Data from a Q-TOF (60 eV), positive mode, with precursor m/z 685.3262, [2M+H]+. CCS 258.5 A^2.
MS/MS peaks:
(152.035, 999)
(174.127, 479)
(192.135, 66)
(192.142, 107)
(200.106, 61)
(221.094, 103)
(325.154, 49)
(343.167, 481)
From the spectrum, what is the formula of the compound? C19H22N2O4
Molecular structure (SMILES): COc1cc(=O)[nH]cc1C(=O)N1CCCC(CO)(c2ccccc2)C1
